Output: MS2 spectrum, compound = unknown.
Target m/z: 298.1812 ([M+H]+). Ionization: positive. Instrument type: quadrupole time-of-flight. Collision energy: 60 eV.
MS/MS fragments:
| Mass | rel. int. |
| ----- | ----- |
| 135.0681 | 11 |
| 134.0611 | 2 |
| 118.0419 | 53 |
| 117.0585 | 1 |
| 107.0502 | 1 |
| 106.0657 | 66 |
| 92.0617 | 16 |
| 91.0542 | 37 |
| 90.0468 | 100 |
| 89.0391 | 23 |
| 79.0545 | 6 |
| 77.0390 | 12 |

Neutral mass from [M+H]+: 298.1812 - 1.0073 = 297.1739 Da.
The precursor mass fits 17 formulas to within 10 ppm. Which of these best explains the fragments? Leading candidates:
C16H24FNO3 -0.3 ppm, 100%
C19H23NO2 +3.5 ppm, 100%
C14H24ClN5 +6.4 ppm, 100%
While C19H23NO2 and C14H24ClN5 explain an equal share of the peaks, the assignment goes to C19H23NO2 (+3.5 ppm, RDBE 9).
Fragment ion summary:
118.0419 C8H6O+, loss of C11H18NO
106.0657 C7H8N+, loss of C12H16O2
91.0542 C7H7+, loss of C12H17NO2; benzyl/tropylium
90.0468 C7H6+, loss of C12H18NO2
89.0391 C7H5+, loss of C12H19NO2
Explained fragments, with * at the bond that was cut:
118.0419 *Cc1ccc(C(*)=O)cc1
91.0542 *Cc1ccc(*)cc1
90.0468 *Cc1ccc(*)cc1
89.0391 *Cc1ccc(*)cc1
In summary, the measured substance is CC(C)C(C)NC(=O)c1ccc(COc2ccccc2)cc1, of composition C19H23NO2.
